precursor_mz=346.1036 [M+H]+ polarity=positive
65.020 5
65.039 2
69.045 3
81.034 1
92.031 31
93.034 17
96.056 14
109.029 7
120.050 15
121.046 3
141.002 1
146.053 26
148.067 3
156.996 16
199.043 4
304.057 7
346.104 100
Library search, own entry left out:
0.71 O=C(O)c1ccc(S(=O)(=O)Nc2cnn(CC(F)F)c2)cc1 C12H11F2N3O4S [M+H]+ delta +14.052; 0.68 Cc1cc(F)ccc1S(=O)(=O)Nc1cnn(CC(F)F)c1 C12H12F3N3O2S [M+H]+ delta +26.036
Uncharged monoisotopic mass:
345.0959
Write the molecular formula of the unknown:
C14H17F2N3O3S
Name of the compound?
N-[1-(2,2-difluoroethyl)-1H-pyrazol-4-yl]-4-(propan-2-yloxy)benzene-1-sulfonamide
Enter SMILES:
CC(C)Oc1ccc(S(=O)(=O)Nc2cnn(CC(F)F)c2)cc1
Which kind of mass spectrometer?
Bruker timsTOF Pro 2
Collision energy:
stepped 20/40/60 eV
Collision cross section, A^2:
186.4
